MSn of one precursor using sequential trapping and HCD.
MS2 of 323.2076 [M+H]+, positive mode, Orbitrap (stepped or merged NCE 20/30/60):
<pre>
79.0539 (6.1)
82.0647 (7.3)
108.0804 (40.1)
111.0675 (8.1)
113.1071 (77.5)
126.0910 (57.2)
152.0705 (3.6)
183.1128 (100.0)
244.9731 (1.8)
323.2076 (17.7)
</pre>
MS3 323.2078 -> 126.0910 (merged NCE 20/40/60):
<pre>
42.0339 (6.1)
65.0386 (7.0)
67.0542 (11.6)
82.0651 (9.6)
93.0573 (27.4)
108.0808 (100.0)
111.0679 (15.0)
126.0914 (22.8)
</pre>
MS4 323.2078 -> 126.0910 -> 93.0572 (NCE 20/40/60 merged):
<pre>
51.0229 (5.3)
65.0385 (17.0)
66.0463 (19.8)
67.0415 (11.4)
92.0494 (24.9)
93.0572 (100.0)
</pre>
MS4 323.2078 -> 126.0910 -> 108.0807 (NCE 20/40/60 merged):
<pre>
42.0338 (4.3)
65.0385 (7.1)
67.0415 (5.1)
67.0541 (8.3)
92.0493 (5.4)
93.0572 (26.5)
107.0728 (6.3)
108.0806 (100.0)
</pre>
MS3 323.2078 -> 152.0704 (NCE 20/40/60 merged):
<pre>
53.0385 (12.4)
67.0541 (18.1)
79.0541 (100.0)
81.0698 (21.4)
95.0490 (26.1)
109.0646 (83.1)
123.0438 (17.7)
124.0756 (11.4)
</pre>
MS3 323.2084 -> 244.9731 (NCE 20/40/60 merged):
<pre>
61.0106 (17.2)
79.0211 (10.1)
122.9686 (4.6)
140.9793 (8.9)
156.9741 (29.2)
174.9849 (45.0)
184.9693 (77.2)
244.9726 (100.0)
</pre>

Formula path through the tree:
C16H27N4O3+ -(C9H15N3O2)-> C7H12NO+ -(CH5O)-> C6H7N+
C16H27N4O3+ -(C9H15N3O2)-> C7H12NO+ -(H2O)-> C7H10N+
C16H27N4O3+ -(C8H17N3O)-> C8H10NO2+
Q: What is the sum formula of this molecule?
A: C16H26N4O3
Q: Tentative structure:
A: CC(C)CCc1noc(CNC2C(=O)NCC23CCOCC3)n1
